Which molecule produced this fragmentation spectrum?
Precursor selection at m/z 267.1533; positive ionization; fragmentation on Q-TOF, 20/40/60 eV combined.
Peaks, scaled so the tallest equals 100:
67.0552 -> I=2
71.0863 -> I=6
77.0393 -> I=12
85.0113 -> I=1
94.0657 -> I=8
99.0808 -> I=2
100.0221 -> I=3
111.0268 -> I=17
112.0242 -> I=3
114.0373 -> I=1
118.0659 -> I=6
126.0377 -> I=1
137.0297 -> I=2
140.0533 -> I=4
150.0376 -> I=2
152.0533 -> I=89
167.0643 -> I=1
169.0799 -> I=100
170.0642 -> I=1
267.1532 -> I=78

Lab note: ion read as [M+H]+, so M = 267.1533 - 1.0073 = 266.1460 Da.
Candidates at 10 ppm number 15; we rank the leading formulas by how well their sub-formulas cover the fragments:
C14H22N2OS +2.8 ppm, 98%
C7H19FN8S +8.6 ppm, 93%
C13H24ClFO2 +4.3 ppm, 42%
C12H24FO3P +4.9 ppm, 42%
The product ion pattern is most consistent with C14H22N2OS (mass error +2.8 ppm, RDBE 5).
Can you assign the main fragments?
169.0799 C8H13N2S+, loss of C6H10O
152.0533 C8H10NS+, loss of C6H13NO
140.0533 C7H10NS+, loss of C7H13NO
118.0659 C8H8N+, loss of C6H15NOS
111.0268 C6H7S+, loss of C8H16N2O
94.0657 C6H8N+, loss of C8H15NOS
71.0863 C5H11+, loss of C9H12N2OS
Annotation: c1sc(C)nc1C1CCCN1C(=O)C(CC)CC, C14H22N2OS
